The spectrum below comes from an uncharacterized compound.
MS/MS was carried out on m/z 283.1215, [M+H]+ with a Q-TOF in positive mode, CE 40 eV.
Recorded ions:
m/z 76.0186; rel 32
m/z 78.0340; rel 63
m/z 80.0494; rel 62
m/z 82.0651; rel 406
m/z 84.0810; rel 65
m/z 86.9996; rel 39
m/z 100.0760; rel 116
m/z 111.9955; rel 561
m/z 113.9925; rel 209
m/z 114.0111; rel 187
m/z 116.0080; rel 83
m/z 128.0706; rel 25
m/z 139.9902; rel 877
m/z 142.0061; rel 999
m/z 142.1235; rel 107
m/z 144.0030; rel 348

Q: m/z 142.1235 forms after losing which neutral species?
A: C6H4ClNO
Q: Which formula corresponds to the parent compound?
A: C14H19ClN2O2
Q: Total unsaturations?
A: 6
Q: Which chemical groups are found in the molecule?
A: amide, pyridine, piperidine, aryl chloride
Q: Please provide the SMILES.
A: CCCOC1CCCN(C(=O)c2cncc(Cl)c2)C1
Q: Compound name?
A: 3-chloro-5-(3-propoxypiperidine-1-carbonyl)pyridine
